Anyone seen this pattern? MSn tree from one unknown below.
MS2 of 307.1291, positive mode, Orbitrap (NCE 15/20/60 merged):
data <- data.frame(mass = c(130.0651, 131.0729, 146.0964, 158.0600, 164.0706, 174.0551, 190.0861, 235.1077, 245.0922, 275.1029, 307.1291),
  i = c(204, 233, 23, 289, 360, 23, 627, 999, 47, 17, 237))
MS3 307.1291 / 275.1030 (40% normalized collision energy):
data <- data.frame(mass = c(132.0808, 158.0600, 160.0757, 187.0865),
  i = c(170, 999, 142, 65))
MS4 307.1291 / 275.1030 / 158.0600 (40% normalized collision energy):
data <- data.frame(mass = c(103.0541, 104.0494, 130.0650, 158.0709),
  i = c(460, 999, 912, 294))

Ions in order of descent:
C15H19N2O5+, minus CH4O gives C14H15N2O4+, minus C4H7NO3 gives C10H8NO+
1. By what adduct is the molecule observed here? [M+H]+
2. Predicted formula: C15H18N2O5
3. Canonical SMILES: COC(=O)c1ccc2c(c1)CCC(NC(=O)C(C)O)C(=O)N2
